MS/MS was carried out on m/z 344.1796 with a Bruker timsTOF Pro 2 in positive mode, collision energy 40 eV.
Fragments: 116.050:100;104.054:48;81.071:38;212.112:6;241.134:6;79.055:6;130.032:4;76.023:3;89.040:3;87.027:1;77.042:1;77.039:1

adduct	[M+H]+
neutral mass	343.1718
precursor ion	C19H26N3OS+
fragments	241.134 C15H17N2O+, 212.112 C11H18NOS+, 130.032 C5H8NOS+, 116.050 C8H6N+, 104.054 C4H10NS+, 81.071 C6H9+, 79.055 C6H7+
formula	C19H25N3OS
groups	amide, secondary amine, nitrile, thioether, benzene ring
smiles	N#Cc1cccc(CNC2CCC(C(=O)N3CCSCC3)CC2)c1
